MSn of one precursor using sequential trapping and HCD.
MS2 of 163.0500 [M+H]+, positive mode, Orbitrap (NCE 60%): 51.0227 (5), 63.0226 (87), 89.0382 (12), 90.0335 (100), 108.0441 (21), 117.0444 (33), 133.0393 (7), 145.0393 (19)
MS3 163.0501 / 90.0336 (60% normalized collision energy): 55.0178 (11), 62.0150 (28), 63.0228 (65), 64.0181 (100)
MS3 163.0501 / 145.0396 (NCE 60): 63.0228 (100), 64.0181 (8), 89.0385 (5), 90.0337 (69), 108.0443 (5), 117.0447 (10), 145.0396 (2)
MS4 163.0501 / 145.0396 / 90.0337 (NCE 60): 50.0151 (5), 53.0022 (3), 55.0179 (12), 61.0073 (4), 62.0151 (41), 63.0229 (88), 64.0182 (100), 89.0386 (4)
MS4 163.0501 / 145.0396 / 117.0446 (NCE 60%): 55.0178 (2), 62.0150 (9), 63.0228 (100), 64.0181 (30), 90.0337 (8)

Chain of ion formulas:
C8H7N2O2+, minus H2O gives C8H5N2O+, minus C2HNO gives C6H4N+
C8H7N2O2+, minus H2O gives C8H5N2O+, minus CO gives C7H5N2+
- Give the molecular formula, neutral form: C8H6N2O2
- Annotated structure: O=C(O)c1ccc2cccnn12
- Chemical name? pyrrolo[1,2-b]pyridazine-7-carboxylic acid
